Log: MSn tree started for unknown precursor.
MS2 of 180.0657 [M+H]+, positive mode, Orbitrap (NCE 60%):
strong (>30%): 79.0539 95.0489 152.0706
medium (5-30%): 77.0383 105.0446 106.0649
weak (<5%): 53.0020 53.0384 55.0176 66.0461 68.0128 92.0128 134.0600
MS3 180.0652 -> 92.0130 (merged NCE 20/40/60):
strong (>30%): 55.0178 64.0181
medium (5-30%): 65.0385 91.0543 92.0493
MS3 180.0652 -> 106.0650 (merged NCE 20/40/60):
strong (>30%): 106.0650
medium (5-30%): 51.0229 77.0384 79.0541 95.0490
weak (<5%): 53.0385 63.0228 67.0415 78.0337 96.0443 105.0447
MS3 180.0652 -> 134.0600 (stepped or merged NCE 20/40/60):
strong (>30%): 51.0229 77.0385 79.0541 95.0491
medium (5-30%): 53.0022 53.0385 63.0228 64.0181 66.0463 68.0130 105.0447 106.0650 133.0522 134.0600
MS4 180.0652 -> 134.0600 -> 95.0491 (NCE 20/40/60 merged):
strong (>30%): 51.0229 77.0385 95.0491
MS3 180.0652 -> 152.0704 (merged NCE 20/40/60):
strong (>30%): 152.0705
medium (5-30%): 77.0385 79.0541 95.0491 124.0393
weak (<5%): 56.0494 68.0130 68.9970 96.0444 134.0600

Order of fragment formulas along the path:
C9H10NO3+ -(C4H8O2)-> C5H2NO+
C9H10NO3+ -(C2H2O3)-> C7H8N+
C9H10NO3+ -(CH2O2)-> C8H8NO+ -(C2HN)-> C6H7O+
C9H10NO3+ -(CO)-> C8H10NO2+
Q: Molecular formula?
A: C9H9NO3
Q: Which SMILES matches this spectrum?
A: O=C(O)c1cc2c(cn1)OCCC2
